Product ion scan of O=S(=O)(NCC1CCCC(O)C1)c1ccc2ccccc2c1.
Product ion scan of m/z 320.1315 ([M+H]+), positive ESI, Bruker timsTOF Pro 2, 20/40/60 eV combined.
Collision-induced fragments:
320.1316: 0.04; 302.1219: 0.06; 220.0423: 0.04; 208.0421: 0.17; 191.0164: 0.38; 127.0542: 1.00; 113.0967: 0.03; 112.1131: 0.03; 95.0857: 0.56; 93.0714: 0.03; 77.0382: 0.04; 67.0552: 0.08
